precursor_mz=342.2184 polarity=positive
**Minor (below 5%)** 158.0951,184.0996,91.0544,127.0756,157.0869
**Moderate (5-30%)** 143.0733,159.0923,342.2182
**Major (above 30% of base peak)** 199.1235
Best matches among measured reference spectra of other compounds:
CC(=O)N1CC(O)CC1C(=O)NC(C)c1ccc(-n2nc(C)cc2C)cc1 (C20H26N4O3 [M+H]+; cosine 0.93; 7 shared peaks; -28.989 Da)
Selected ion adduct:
[M+H]+
Possible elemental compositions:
C11H29FN7O2P (+2.0 ppm), C20H27N3O2 (+2.3 ppm), C15H25F2N7 (-8.3 ppm); 29 CHNOPSFCl formulas within 10 ppm
Provide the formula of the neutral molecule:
C20H27N3O2
Compound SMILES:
Cc1cc(C)nn1-c1ccc(C(C)NC(=O)CCC2CCCO2)cc1
Which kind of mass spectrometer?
Bruker timsTOF Pro 2
Energy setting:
20/40/60 eV combined
CCS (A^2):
178.2
